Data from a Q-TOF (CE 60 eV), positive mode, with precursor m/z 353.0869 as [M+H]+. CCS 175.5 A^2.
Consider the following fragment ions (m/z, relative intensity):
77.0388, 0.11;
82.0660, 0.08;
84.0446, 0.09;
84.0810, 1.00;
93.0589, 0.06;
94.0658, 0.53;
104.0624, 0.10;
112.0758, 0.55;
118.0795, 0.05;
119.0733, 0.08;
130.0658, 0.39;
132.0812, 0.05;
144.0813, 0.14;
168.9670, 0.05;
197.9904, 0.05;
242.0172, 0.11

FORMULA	C16H21BrN2O2
SMILES	N1CCC(C(=O)N2CCOC(c3ccccc3Br)C2)CC1
